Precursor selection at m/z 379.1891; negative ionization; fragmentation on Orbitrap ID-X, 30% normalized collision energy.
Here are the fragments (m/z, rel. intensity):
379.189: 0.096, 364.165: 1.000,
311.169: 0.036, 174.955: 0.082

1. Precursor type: [M-H]-
2. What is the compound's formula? C20H24N6O2
3. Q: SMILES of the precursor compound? COc1ccc(Nc2ncnc3c2cnn3C)cc1NC(=O)C1CCCCC1
